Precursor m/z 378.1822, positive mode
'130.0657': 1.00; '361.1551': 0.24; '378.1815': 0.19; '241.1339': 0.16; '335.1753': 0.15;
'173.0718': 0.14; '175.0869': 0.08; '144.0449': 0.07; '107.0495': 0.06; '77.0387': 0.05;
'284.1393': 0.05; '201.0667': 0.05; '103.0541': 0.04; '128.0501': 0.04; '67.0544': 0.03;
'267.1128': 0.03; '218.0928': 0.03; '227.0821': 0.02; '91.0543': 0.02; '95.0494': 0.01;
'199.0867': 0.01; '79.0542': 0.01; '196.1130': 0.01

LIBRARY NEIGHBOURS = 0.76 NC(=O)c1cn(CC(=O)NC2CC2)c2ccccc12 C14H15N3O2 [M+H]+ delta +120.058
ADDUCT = [M+H]+
CANDIDATE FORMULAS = C22H23N3O3 (+2.6 ppm), C12H29FN3O7P (+5.9 ppm), C14H30F3N3OS2 (-8.8 ppm); 70 CHNOPSFCl formulas within 10 ppm
FORMULA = C22H23N3O3
FRAGMENTS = 361.1551 C22H21N2O3+; 335.1753 C21H23N2O2+; 241.1339 C15H17N2O+; 175.0869 C10H11N2O+; 173.0718 C10H9N2O+; 144.0449 C9H6NO+; 130.0657 C9H8N+; 107.0495 C7H7O+
NEUTRAL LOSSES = H3N (ammonia) to 361.1551; CHNO (isocyanic acid) to 335.1753
DIAGNOSTIC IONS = 130.0657 = indolylmethyl (quinolinium); 77.0387 = phenyl
SMILES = NC(=O)c1cn(CC(=O)NC2CC(COc3ccccc3)C2)c2ccccc12
NAME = 1-({[(1s,3s)-3-(phenoxymethyl)cyclobutyl]carbamoyl}methyl)-1H-indole-3-carboxamide
INSTRUMENT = Bruker timsTOF Pro 2
COLLISION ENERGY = stepped 20/40/60 eV
CCS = 192.3
